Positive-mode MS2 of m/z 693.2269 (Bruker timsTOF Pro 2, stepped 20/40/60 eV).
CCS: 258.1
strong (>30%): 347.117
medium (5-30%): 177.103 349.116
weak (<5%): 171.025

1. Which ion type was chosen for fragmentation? [2M+H]+
2. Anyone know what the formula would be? C16H18N4O3S
3. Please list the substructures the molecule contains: lactam; sulfonamide; pyridine
4. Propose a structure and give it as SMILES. CN1C(=O)CC(CNS(=O)(=O)c2cccnc2)C1c1cccnc1
